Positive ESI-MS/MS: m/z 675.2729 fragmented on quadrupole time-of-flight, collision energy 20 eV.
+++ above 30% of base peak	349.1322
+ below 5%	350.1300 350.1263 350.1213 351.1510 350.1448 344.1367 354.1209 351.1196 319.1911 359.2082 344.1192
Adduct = [2M+Na]+
Formula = C19H19FN2O2
Fragments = 349.1322 C19H19FN2NaO2+
